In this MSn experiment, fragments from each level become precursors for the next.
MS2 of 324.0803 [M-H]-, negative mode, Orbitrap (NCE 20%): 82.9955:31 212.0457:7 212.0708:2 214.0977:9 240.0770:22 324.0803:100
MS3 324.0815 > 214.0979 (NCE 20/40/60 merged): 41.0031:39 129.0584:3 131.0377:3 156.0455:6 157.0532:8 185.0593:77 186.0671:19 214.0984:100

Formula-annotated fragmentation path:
C17H14N3O2S- -(C5H2OS)-> C12H12N3O-
formula	C17H15N3O2S
smiles	CCOc1ccc(-c2cccc(NC(=O)c3cccs3)c2)nn1
